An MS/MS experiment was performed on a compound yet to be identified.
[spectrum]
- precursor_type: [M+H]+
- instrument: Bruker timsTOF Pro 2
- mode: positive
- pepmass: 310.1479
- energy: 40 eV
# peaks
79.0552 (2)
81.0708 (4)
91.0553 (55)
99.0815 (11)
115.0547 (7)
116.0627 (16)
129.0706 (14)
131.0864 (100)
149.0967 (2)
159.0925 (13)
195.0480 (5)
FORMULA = C16H23NO3S
NAME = N-[(oxan-4-yl)methyl]-5,6,7,8-tetrahydronaphthalene-2-sulfonamide
SMILES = C1(CNS(=O)(=O)c2ccc3c(c2)CCCC3)CCOCC1
